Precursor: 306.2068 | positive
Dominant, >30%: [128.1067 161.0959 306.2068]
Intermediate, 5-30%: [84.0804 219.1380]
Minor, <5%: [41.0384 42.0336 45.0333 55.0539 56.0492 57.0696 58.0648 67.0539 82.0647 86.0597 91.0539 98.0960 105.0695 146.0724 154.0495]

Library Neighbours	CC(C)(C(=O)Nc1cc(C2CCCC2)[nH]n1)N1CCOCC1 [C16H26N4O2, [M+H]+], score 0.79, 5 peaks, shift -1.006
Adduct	[M+H]+
Neutral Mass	305.1991
Candidate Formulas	C11H27N7OS (-0.8 ppm), C18H27NO3 (+1.4 ppm), C15H28FNO4 (-2.3 ppm), C13H28ClN5O (+4.2 ppm), C12H28N5O2P (+4.8 ppm); 6 CHNOPSFCl formulas within 5 ppm
Formula	C18H27NO3
Precursor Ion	C18H28NO3+
Smiles	C(=O)(OC(C)CN1CCOCC1)c1ccc(C(C)(C)C)cc1
Instrument	Orbitrap ID-X
Collision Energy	stepped or merged NCE 20/30/60
